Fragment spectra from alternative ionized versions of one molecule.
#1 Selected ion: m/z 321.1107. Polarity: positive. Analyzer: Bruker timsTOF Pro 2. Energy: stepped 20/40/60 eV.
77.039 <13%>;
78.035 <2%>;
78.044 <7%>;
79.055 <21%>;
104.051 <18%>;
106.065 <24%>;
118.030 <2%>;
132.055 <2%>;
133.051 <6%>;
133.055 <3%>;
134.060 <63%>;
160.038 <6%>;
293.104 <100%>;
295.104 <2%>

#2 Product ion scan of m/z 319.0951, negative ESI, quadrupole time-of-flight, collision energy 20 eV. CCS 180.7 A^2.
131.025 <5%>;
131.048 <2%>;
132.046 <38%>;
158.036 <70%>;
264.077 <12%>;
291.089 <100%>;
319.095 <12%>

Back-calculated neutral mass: 320.1034 from 321.1107 as [M+H]+; 320.1024 from 319.0951 as [M-H]-.
Question: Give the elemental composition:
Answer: C16H12N6O2
Question: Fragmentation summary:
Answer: from the [M-H]- precursor, 132.046 C8H6NO-; 131.025 C7H3N2O-
Question: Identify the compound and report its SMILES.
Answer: Cc1ccc2oc(C(=O)Nc3ccc(-n4cnnn4)cc3)cc2n1
